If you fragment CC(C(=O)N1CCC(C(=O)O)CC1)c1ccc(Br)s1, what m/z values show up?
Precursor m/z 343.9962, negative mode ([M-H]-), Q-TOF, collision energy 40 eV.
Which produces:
# m/z (Th)	norm. int.	ion
78.9190	1.00	Br-
128.0727	0.10	C6H10NO2-
205.0588	0.06
